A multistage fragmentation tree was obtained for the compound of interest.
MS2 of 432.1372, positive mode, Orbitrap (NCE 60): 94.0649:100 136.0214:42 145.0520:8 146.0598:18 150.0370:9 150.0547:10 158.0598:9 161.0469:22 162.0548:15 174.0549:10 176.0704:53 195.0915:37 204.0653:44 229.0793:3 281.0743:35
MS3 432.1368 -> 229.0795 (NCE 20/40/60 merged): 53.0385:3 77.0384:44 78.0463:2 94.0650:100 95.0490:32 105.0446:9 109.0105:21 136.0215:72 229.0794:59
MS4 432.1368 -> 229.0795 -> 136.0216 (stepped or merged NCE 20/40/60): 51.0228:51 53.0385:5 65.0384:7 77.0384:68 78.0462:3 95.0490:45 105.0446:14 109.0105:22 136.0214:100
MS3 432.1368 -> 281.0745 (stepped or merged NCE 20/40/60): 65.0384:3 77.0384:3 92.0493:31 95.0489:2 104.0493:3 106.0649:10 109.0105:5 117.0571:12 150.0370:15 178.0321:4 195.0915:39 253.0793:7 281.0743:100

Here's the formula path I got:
C24H22N3O3S+ -(C11H9NO3)-> C13H13N2S+ -(C6H7N)-> C7H6NS+
C24H22N3O3S+ -(C8H9NO2)-> C16H13N2OS+
1. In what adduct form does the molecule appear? [M+H]+
2. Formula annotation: C24H21N3O3S
3. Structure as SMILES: COc1ccccc1NC(=O)CC1SC(=Nc2ccccc2)N(c2ccccc2)C1=O
